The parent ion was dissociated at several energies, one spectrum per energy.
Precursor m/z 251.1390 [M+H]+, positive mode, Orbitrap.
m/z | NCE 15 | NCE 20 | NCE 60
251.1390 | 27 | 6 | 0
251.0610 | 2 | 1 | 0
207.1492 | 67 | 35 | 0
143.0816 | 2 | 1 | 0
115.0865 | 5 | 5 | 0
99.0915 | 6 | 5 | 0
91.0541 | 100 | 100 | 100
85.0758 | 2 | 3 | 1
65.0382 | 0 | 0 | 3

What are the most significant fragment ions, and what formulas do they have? 207.1492 C12H19N2O+, 91.0541 C7H7+
Identify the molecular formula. C13H18N2O3
Annotation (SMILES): O=C(OCc1ccccc1)N1CCNCC1CO
